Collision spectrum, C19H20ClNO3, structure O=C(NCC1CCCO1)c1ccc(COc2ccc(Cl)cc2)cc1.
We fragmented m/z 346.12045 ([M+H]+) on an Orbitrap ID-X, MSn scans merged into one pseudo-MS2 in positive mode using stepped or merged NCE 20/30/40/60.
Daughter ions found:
BEGIN PEAKS
346.11999 : 41 [C19H21ClNO3+]
262.06293 : 2 [C14H13ClNO2+]
245.03637 : 57 [C14H10ClO2+]
219.12549 : 5 [C13H17NO2+]
135.06775 : 2 [C8H9NO+]
118.04110 : 100
90.04626 : 100 [C7H6+]
89.03846 : 31 [C7H5+]
85.06456 : 3 [C5H9O+]
66.04627 : 5 [C5H6+]
64.03068 : 4 [C5H4+]
63.02286 : 12 [C5H3+]
62.01504 : 2 [C5H2+]
51.02293 : 2 [C4H3+]
END PEAKS
